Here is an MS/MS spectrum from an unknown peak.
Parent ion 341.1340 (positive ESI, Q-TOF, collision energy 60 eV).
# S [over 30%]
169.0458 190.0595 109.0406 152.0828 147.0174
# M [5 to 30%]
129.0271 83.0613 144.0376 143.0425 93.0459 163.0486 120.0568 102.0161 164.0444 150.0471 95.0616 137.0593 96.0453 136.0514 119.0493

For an [M+H]+ ion, the uncharged species has mass 341.1340 - 1.0073 = 340.1267 Da.
Of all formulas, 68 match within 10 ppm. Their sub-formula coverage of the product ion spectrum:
C11H16F4N6O2 -1.1 ppm, 100%
C10H17N10O2P -1.9 ppm, 100%
C14H15F3N6O +2.3 ppm, 100%
C12H20F3N4O2P -2.6 ppm, 100%
C16H16N6O3 -4.9 ppm, 100%
In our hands C14H15F3N6O and C16H16N6O3 covered the product ions equally; we went with C14H15F3N6O (+2.3 ppm, RDBE 9).
Candidate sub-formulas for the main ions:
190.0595 C7H7F3N3+, loss of C7H9N3O
164.0444 C5H5F3N3+, loss of C9H11N3O
152.0828 C7H10N3O+, loss of C7H6F3N3
147.0174 C5H2F3N2+, loss of C9H14N4O
136.0514 C6H6N3O+, loss of C8H10F3N3
109.0406 C5H5N2O+, loss of C9H11F3N4
83.0613 C4H7N2+, loss of C10H9F3N4O
Conclusion: 4-methoxy-2-{4-[4-(trifluoromethyl)pyrimidin-2-yl]piperazin-1-yl}pyrimidine, C14H15F3N6O, c1cc(OC)nc(N2CCN(c3nccc(C(F)(F)F)n3)CC2)n1.
